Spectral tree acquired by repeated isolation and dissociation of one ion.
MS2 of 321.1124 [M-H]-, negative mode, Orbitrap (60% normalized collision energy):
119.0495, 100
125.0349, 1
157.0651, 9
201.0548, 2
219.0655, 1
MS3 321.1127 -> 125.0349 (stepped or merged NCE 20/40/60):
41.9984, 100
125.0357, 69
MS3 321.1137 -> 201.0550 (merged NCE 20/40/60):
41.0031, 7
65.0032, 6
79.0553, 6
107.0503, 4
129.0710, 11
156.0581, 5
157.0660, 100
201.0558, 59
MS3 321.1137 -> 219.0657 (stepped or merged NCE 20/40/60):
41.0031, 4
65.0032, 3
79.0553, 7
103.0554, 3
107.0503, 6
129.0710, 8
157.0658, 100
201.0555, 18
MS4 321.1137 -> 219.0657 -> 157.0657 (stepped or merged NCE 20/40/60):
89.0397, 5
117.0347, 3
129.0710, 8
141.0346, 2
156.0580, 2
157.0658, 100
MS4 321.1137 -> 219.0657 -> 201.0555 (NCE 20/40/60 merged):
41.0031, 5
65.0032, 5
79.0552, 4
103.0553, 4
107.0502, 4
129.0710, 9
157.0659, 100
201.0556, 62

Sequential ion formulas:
C20H17O4- -(C8H8O)-> C12H9O3-
Formula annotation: C20H18O4
Likely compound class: Phenylpropanoids and polyketides / Linear 1,3-diarylpropanoids
How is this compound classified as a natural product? Shikimates and Phenylpropanoids; Flavonoids
Enter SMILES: CC1(C)C=Cc2c(ccc(C(=O)C=Cc3ccc(O)cc3)c2O)O1
Proposed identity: Isobavachromene
In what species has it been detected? Dorstenia poinsettifolia, Dorstenia barteri, Dorstenia mannii and others
